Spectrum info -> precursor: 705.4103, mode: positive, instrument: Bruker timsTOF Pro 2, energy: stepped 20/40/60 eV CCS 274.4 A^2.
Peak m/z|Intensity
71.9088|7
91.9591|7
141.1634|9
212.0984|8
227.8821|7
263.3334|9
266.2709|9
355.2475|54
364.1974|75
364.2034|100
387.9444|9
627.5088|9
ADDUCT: [2M+Na]+
FORMULA: C20H27N3O2
SMILES: CCc1c(C(=O)NCC2(O)CCCCCC2)cnn1-c1ccccc1
